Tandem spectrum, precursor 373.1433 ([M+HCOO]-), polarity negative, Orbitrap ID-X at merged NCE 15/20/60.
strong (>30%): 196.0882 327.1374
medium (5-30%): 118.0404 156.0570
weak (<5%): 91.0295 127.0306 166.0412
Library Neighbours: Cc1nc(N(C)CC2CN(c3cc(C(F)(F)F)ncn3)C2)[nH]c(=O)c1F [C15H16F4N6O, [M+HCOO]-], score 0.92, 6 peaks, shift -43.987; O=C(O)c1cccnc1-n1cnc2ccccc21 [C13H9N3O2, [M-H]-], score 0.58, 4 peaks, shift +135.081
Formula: C16H17FN6O
Fragments: 327.1374 C16H16FN6O-, 166.0412 C10H4N3-, 156.0570 C9H6N3-, 127.0306 C8H3N2-, 118.0404 C6H4N3-
Neutral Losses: CH2O2 (formic acid from the adduct) to 327.1374
Smiles: Cc1nc(N(C)CC2CN(c3ccc(C#N)cn3)C2)[nH]c(=O)c1F
